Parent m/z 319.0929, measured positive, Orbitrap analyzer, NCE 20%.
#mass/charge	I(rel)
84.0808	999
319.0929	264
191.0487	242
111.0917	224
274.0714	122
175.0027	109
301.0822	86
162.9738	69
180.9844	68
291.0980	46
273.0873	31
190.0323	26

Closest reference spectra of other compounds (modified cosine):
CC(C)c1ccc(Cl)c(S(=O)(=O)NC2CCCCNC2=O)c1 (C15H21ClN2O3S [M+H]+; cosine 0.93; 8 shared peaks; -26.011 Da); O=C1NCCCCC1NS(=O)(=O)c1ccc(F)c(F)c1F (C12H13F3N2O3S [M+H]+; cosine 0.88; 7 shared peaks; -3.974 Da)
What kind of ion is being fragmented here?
[M+H]+
Which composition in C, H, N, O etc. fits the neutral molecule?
C13H16F2N2O3S
In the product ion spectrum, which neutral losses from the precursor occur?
H2O (water) to 301.0822, CO (carbon monoxide) to 291.0980, CH3NO (formamide (or NH3 + CO)) to 274.0714
What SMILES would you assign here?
c1c(F)c(C)cc(F)c1S(=O)(=O)NC1CCCCNC1=O
